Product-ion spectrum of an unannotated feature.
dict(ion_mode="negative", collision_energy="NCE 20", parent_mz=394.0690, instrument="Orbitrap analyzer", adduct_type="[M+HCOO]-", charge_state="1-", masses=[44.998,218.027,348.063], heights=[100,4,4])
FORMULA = C13H14F3N3O3S
SMILES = NC(=O)NC1CCN(C(=O)c2ccccc2[S+]([O-])C(F)(F)F)C1
